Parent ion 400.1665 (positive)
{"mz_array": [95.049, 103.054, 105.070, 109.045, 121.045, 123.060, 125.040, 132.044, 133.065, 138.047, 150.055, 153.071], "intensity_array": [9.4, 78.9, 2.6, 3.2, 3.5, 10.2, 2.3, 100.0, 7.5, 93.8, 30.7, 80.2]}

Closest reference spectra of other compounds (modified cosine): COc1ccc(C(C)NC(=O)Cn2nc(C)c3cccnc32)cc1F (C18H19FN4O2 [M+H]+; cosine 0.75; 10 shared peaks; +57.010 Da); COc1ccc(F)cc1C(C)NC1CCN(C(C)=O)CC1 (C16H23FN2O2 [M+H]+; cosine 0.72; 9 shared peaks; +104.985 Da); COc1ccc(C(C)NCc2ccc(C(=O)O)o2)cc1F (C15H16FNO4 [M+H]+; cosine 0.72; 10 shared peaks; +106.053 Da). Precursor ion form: [M+H]+. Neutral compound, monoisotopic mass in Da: 399.1594. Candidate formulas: C14H30N3O6PS (-0.2 ppm), C21H22FN3O4 (-0.5 ppm), C15H28Cl2FN5O2 (-3.0 ppm), C16H31ClNO6P (+3.7 ppm); 61 CHNOPSFCl formulas within 5 ppm. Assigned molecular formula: C21H22FN3O4. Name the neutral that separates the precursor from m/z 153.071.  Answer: C12H13N3O3. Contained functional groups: amide; methoxy; benzene ring; pyrimidine; aryl fluoride. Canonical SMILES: CCn1c(=O)c2ccccc2n(CC(=O)NC(C)c2cc(F)ccc2OC)c1=O. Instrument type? Orbitrap ID-X. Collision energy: 60% (normalized).
